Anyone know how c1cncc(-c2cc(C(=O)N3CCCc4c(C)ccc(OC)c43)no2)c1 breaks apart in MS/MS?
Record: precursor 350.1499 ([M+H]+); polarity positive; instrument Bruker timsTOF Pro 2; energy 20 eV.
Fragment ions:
> 30 %:
177.115 [C11H15NO+]	204.102 [C12H14NO2+]	319.133 [C19H17N3O2+]	350.151 [C20H20N3O3+]
5–30 %:
106.029	176.107 [C11H14NO+]	290.130 [C18H16N3O+]	291.136
